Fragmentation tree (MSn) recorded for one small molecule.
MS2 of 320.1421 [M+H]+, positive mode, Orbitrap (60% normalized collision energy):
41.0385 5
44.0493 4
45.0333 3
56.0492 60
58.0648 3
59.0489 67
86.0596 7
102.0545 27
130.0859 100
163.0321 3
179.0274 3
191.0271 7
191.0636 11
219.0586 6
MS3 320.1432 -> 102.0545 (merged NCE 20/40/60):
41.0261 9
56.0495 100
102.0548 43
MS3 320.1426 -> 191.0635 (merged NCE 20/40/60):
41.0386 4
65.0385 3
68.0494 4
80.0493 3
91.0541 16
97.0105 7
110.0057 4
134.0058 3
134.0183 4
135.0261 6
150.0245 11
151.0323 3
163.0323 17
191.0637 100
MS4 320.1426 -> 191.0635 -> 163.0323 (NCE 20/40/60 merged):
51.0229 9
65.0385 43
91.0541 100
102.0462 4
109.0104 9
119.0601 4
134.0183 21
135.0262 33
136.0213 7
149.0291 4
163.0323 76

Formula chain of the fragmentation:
C16H22N3O2S+ -(C12H14N2S)-> C4H8NO2+
C16H22N3O2S+ -(C6H11NO2)-> C10H11N2S+ -(C2H4)-> C8H7N2S+
{"formula": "C16H21N3O2S", "smiles": "CCOCC(=O)NCCn1nc(-c2cccs2)cc1C1CC1"}
